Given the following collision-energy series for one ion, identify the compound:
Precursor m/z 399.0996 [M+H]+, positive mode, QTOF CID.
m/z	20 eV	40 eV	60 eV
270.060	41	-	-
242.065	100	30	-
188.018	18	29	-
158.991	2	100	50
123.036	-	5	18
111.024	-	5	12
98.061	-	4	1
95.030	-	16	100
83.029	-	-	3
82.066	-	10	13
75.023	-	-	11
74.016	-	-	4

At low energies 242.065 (C11H13FNO2S+) dominates the spectrum; 95.030 (C6H4F+) does so at high energies.
Main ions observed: 270.060 C12H13FNO3S+; 242.065 C11H13FNO2S+; 188.018 C7H7FNO2S+; 158.991 C6H4FO2S+; 95.030 C6H4F+; 82.066 C5H8N+; 75.023 C6H3+. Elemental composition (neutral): C18H17F3N2O3S. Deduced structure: N1(S(=O)(=O)c2ccccc2F)CCC(C(=O)Nc2cccc(F)c2F)CC1.
